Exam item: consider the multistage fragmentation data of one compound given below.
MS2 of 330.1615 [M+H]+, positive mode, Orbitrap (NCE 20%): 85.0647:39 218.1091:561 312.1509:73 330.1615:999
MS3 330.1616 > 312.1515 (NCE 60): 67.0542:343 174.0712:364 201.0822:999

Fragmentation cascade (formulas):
C18H21FN3O2+ -(H2O)-> C18H19FN3O+
FORMULA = C18H20FN3O2
SMILES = O=C(Nc1nn(-c2ccc(F)cc2)c2c1CCC2)C1CCOCC1
